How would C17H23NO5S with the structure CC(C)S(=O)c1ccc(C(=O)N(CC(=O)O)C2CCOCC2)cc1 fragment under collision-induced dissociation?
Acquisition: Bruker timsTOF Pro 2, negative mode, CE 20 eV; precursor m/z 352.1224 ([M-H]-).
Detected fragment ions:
strong (>30%): 310.076 [C14H16NO5S-]
medium (5-30%): 109.012 [C6H5S-] 125.007 [C6H5OS-] 138.015 167.054 [C9H11OS-] 238.090 [C12H16NO2S-] 264.070 [C13H14NO3S-] 265.078 [C13H15NO3S-] 266.085 [C13H16NO3S-] 309.068 [C14H15NO5S-] 352.123 [C17H22NO5S-]
weak (<5%): 151.994 [C7H4O2S-] 158.082 [C7H12NO3-] 204.104 [C12H14NO2-] 220.080 [C12H14NOS-] 236.076 [C12H14NO2S-] 237.082 280.137 [C15H22NO2S-]
CCS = 189.7
